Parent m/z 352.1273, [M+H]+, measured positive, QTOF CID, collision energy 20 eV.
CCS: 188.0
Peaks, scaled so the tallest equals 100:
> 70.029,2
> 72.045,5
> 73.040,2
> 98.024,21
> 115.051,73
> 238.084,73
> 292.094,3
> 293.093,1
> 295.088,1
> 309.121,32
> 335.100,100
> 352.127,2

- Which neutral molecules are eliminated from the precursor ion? H3N (ammonia) to 335.100, CHNO (isocyanic acid) to 309.121
- From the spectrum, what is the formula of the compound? C17H16F3N3O2
- Candidate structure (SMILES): NC(=O)NCCC(=O)Nc1ccc(-c2ccccc2)c(C(F)(F)F)c1
